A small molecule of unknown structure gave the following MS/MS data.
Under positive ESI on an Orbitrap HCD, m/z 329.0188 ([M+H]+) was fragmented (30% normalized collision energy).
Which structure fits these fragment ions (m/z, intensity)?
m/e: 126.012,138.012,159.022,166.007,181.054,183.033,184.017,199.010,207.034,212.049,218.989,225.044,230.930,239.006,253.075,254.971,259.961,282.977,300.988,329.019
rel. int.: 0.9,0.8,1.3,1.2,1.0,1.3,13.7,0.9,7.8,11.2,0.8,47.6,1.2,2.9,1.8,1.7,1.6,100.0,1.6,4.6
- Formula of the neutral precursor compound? C11H12N4O2S3
- SMILES: CCOC(=O)c1cnc(SC)nc1Sc1nnc(C)s1
